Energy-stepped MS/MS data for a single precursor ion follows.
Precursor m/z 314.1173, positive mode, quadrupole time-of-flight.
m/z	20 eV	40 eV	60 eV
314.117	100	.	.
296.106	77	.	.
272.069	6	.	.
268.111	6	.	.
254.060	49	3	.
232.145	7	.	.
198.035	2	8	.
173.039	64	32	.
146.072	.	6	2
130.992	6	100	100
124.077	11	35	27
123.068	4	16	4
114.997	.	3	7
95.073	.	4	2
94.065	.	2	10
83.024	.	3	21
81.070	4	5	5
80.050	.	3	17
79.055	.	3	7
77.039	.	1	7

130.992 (C3H3N2O2S+) becomes the base peak at high energy, while 314.117 (C13H20N3O4S+) holds that role at low energy.
ADDUCT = [M+H]+
FRAGMENTS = 296.106 C13H18N3O3S+, 254.060 C10H12N3O3S+, 173.039 C6H9N2O2S+, 130.992 C3H3N2O2S+, 124.077 C7H10NO+, 123.068 C7H9NO+, 94.065 C6H8N+, 80.050 C5H6N+
FORMULA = C13H19N3O4S
SMILES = CC(C)n1cc(S(=O)(=O)N2C3CCC2C(C(=O)O)C3)cn1
